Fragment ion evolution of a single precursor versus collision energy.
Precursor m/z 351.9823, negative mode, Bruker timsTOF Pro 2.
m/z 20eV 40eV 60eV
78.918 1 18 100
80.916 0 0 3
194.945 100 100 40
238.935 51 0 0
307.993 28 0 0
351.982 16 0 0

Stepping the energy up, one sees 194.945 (C8H4BrO-) lose its lead to 78.918 (Br-).
Ionized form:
[M-H]-
Fragment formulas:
307.993 C13H11BrNO3-; 194.945 C8H4BrO-; 78.918 Br-
Which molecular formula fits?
C14H12BrNO5
Structural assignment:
O=C(O)C1COCCN1C(=O)c1cc2cc(Br)ccc2o1
What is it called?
4-(5-bromo-1-benzofuran-2-carbonyl)morpholine-3-carboxylic acid
